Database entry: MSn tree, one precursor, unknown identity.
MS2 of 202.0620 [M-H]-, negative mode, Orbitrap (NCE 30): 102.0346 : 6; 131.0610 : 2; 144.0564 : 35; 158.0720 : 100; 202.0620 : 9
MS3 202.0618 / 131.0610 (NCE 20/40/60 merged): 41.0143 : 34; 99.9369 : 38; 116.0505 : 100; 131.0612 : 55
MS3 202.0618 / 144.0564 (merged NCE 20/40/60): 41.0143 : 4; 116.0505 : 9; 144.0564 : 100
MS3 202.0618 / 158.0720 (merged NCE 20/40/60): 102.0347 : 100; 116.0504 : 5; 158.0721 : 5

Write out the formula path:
C10H8N3O2-, minus C2H2O2 gives C8H6N3-
C10H8N3O2-, minus CO2 gives C9H8N3-
Formula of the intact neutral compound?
C10H9N3O2
Give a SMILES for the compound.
Cn1ncnc1-c1ccc(C(=O)O)cc1
